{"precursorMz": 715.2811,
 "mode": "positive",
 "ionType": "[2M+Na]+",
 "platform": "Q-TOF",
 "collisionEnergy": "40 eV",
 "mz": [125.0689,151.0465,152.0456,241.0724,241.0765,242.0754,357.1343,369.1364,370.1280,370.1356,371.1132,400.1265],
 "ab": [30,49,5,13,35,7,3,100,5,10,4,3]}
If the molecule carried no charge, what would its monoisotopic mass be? 346.1463
Anyone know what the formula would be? C17H22N4O2S
Structure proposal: CC(=O)NCCNC(=O)Nc1nc(C)c(Cc2cccc(C)c2)s1
